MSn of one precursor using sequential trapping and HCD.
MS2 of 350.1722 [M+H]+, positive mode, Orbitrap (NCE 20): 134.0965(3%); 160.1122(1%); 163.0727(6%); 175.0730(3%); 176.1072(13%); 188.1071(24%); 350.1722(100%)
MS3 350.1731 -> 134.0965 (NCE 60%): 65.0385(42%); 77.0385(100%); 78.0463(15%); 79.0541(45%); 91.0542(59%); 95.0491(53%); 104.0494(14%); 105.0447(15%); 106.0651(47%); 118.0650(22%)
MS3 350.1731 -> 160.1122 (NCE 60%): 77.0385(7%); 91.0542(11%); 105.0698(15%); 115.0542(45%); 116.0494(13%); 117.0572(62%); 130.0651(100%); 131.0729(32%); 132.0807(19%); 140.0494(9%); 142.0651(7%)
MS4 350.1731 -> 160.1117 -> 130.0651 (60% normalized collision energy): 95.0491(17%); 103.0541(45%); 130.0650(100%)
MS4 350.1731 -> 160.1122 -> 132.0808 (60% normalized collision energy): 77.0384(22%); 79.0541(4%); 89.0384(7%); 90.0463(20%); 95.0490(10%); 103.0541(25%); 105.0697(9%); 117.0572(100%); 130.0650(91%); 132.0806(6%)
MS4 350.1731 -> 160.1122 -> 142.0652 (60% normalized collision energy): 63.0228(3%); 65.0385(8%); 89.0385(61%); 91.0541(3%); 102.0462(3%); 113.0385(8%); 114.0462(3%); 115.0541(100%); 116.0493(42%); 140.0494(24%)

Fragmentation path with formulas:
C18H20N7O+ -(C9H8N6O)-> C9H12N+
C18H20N7O+ -(C7H6N6O)-> C11H14N+ -(C2H6)-> C9H8N+
C18H20N7O+ -(C7H6N6O)-> C11H14N+ -(C2H4)-> C9H10N+
C18H20N7O+ -(C7H6N6O)-> C11H14N+ -(CH6)-> C10H8N+
- Which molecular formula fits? C18H19N7O
- Which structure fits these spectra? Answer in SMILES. N1(c2cc(-n3cncn3)ncn2)CC(C(=O)N(CC)c2ccccc2)C1
